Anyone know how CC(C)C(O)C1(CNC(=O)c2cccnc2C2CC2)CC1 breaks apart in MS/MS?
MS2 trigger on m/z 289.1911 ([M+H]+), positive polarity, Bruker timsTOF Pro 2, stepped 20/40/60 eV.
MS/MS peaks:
289.1917 ... 1000 = C17H25N2O2+
146.0612 ... 518 = C9H8NO+
118.0659 ... 222 = C8H8N+
163.0877 ... 219 = C9H11N2O+
117.0583 ... 187 = C8H7N+
271.1808 ... 106 = C17H23N2O+
91.0548 ... 98 = C7H7+
175.0879 ... 68 = C10H11N2O+
201.1034 ... 60 = C12H13N2O+
109.1020 ... 60 = C8H13+
145.0773 ... 30 = C9H9N2+
